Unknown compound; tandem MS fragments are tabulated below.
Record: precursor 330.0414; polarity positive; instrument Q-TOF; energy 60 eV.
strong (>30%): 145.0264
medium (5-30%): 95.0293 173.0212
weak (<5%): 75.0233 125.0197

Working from [M+H]+: M = 330.0414 - 1.0073 = 329.0341 Da.
Elemental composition C14H10F3NO3S (+2.4 ppm, RDBE 9), picked from 94 formulas within 10 ppm.
The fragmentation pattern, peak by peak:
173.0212 C8H4F3O+, loss of C6H7NO2S
145.0264 C7H4F3+, loss of C7H7NO3S
125.0197 C7H3F2+, loss of C7H8FNO3S
Here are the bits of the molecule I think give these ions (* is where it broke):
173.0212 *C(=O)c1ccccc1C(F)(F)F
145.0264 *c1ccccc1C(F)(F)F
All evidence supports C14H10F3NO3S with the connectivity COC(=O)c1csc(NC(=O)c2ccccc2C(F)(F)F)c1.
